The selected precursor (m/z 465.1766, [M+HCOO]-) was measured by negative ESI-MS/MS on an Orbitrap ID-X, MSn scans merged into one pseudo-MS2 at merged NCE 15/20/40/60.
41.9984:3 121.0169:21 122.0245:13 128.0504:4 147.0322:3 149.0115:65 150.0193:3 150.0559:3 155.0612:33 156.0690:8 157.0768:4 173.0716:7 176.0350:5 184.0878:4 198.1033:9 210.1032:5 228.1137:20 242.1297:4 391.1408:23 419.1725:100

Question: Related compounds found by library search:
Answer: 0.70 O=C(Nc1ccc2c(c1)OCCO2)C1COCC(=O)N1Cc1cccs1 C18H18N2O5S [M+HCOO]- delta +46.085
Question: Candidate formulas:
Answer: C24H25FN4S (0.0 ppm), C25H31Cl2F (-0.7 ppm), C20H28ClF3N2O2 (-1.8 ppm), C13H25ClF4N8O (+1.9 ppm), C23H24N4O4 (-3.2 ppm); 75 CHNOPSFCl formulas within 5 ppm
Question: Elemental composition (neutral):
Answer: C23H24N4O4
Question: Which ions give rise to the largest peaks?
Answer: 419.1725 C23H23N4O4-, 391.1408 C21H19N4O4-, 228.1137 C13H14N3O-, 155.0612 C10H7N2-, 121.0169 C6H3NO2-
Question: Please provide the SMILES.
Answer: O=C(Cn1cc(-c2ccccc2)c(N2CCOCC2)n1)Nc1ccc2c(c1)OCCO2
